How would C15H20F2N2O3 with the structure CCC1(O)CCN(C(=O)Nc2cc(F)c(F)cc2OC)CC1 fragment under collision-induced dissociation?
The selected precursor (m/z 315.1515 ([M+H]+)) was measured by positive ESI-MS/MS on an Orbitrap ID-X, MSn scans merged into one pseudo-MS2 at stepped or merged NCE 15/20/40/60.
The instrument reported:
(42.0338,4) C2H4N+
(55.0541,17) C4H7+
(56.0494,10) C3H6N+
(67.0541,8) C5H7+
(70.0650,30) C4H8N+
(83.0854,6) C6H11+
(95.0855,9) C7H11+
(96.0807,14) C6H10N+
(110.0964,6) C7H12N+
(112.1120,23) C7H14N+
(138.0913,9) C8H12NO+
(156.1016,5) C8H14NO2+
(158.0412,10) C7H6F2NO+
(215.0626,5) C9H9F2N2O2+
(297.1408,100) C15H19F2N2O2+
(315.1516,8) C15H21F2N2O3+
